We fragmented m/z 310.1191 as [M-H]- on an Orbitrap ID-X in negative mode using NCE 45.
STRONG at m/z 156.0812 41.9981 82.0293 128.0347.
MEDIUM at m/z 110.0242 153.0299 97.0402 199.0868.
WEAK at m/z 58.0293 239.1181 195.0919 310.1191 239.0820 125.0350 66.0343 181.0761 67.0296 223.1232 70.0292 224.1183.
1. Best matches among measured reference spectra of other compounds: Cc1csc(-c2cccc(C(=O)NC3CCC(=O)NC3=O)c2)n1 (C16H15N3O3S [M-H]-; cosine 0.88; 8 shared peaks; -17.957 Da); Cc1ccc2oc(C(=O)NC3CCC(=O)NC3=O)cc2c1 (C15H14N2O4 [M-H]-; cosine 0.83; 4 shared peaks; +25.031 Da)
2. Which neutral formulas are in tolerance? C9H21N5O5S (+0.1 ppm), C17H17N3O3 (-2.0 ppm), C12H17F4N3O2 (+2.2 ppm), C9H19ClFN7O2 (-2.9 ppm), C10H14FN9O2 (+3.0 ppm); 19 CHNOPSFCl formulas within 5 ppm
3. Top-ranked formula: C17H17N3O3
4. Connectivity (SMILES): Cc1ccc2nc(C)cc(C(=O)NC3CCC(=O)NC3=O)c2c1
